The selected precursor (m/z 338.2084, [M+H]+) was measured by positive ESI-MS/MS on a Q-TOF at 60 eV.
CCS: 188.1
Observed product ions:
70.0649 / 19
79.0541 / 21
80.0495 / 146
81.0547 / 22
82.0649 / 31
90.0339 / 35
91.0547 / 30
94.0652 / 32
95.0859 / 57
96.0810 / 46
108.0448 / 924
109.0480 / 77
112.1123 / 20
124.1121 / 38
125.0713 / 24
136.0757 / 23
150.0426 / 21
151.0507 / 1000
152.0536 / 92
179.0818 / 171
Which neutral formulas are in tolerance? C10H24F5N7 (-0.6 ppm), C17H27N3O4 (+2.9 ppm), C18H28FN3S (+6.9 ppm), C17H30ClF2NO (+8.1 ppm), C16H30F2NO2P (+8.6 ppm); 25 CHNOPSFCl formulas within 10 ppm. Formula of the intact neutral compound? C17H27N3O4. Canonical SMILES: CCOc1ccc(NC(=O)N2CC(C)(CO)C(C)(CO)C2)nc1C.
